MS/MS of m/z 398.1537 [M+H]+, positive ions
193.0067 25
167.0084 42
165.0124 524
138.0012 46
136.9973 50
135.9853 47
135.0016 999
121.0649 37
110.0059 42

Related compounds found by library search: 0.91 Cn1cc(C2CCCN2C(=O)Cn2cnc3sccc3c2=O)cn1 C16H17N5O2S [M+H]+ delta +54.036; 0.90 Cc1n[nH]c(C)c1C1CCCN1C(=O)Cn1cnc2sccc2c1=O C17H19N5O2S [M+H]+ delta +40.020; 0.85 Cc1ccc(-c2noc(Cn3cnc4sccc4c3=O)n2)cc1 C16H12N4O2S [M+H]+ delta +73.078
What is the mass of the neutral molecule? 397.1460
Formula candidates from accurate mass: C21H23N3O3S (+1.0 ppm), C18H24FN3O4S (-1.8 ppm), C17H27F3NO2PS (+3.0 ppm); 121 CHNOPSFCl formulas within 10 ppm
What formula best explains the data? C21H23N3O3S
Which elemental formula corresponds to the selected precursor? C21H24N3O3S+
Canonical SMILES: COc1ccc(C2CCCCCN2C(=O)Cn2cnc3sccc3c2=O)cc1
What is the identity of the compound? 3-{2-[2-(4-methoxyphenyl)azepan-1-yl]-2-oxoethyl}-3H,4H-thieno[2,3-d]pyrimidin-4-one
Which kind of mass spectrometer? Bruker timsTOF Pro 2
Energy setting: 60 eV
Collision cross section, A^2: 189.9
